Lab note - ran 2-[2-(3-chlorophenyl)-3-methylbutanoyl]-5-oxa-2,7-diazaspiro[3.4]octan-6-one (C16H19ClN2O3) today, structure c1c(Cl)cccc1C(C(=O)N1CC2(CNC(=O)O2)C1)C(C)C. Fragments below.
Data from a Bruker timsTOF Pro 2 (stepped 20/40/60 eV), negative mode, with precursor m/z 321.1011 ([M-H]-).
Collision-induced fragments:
m/z 96.010,0.03 97.041,0.04 98.025,0.15 110.025,0.20 111.022,0.05 127.051,0.14 153.030,0.12 154.038,0.05 167.064,0.81 224.085,0.13 250.064,0.04 278.096,0.07 279.093,0.02 293.107,0.03 321.101,1.00.
Collision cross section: 176.3
